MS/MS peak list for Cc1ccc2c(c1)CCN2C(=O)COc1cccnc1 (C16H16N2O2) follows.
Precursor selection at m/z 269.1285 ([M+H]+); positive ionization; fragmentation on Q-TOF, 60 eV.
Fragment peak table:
130.066 100 C9H8N+
131.073 51 C9H9N+
117.060 28
91.055 19 C7H7+
146.097 18 C10H12N+
77.039 10 C6H5+
105.070 8 C8H9+
103.055 8 C8H7+
144.082 8 C10H10N+
96.045 6 C5H6NO+
128.063 5
CCS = 169.2
